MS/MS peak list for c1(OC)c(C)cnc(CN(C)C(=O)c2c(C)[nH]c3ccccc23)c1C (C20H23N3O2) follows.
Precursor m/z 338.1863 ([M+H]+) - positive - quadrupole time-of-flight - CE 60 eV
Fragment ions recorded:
158.0607 [100] "C10H8NO+"
130.0659 [62] "C9H8N+"
120.0815 [33] "C8H10N+"
103.0549 [20] "C8H7+"
150.0922 [15] "C9H12NO+"
93.0707 [14]
77.0394 [14] "C6H5+"
91.0550 [5] "C7H7+"
